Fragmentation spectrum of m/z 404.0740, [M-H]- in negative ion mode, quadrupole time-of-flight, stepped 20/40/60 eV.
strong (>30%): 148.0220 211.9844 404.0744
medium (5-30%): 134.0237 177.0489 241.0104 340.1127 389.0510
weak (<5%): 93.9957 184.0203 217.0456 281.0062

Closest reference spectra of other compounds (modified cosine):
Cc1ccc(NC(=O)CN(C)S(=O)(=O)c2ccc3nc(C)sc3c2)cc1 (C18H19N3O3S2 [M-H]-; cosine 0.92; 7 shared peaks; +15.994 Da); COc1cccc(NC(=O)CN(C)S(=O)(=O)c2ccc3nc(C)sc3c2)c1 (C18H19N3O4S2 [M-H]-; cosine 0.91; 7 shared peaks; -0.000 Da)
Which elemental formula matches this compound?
C18H19N3O4S2
Q: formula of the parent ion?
C18H18N3O4S2-
What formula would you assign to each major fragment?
389.0510 C17H15N3O4S2-; 281.0062 C11H9N2O3S2-; 241.0104 C9H9N2O2S2-; 211.9844 C8H6NO2S2-; 148.0220 C8H6NS-; 134.0237 C7H4NO2-
Which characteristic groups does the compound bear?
amide, methoxy, sulfonamide, benzene ring, thiazole
Top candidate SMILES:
COc1ccc(NC(=O)CN(C)S(=O)(=O)c2ccc3nc(C)sc3c2)cc1
